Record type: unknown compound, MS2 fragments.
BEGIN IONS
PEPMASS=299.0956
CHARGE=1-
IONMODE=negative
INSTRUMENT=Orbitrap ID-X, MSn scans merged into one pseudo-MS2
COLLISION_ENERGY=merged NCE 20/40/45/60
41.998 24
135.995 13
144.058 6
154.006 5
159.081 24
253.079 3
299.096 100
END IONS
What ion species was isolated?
[M-H]-
What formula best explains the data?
C17H17ClN2O
Structure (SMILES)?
c1c(C)cc(C)c(C=NNC(=O)c2cccc(Cl)c2)c1C
